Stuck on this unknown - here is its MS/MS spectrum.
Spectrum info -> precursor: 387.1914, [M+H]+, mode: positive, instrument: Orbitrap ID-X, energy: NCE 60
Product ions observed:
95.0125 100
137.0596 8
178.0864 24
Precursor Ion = C21H27N2O5+
Fragments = 178.0864 C10H12NO2+; 137.0596 C8H9O2+; 95.0125 C5H3O2+
Formula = C21H26N2O5
Groups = amide, methoxy, benzene ring, piperidine, furan
Name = N-[(4-ethoxy-3-methoxyphenyl)methyl]-1-(furan-2-carbonyl)piperidine-2-carboxamide
Smiles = CCOc1ccc(CNC(=O)C2CCCCN2C(=O)c2ccco2)cc1OC
